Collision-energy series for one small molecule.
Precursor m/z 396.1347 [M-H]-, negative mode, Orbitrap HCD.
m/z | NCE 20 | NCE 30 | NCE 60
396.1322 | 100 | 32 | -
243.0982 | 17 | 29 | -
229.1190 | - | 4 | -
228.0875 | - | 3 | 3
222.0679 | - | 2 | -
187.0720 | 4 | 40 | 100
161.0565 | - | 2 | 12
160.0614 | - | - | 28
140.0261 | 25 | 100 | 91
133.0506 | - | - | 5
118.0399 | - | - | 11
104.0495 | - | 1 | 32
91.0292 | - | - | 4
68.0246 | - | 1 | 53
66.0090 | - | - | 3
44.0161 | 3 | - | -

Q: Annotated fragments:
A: 243.0982 C11H11N6O-, 187.0720 C8H7N6-, 161.0565 C6H5N6-, 160.0614 C7H6N5-, 118.0399 C6H4N3-, 104.0495 C7H6N-, 68.0246 C2H2N3-
Q: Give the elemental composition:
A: C19H20ClN7O
Q: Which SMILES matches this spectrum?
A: Cc1ccc(NC(=O)C2CCCN(c3ccc(-n4cncn4)nn3)C2)c(Cl)c1
